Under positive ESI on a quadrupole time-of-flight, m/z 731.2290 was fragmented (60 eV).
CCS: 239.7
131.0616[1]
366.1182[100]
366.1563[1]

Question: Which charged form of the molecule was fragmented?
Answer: [2M+H]+
Question: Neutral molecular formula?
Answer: C16H14F3N5O2
Question: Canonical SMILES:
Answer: O=C1CC(c2nc(Cn3cnc4ccccc43)no2)CN1CC(F)(F)F
Question: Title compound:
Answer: 4-{3-[(1H-1,3-benzodiazol-1-yl)methyl]-1,2,4-oxadiazol-5-yl}-1-(2,2,2-trifluoroethyl)pyrrolidin-2-one
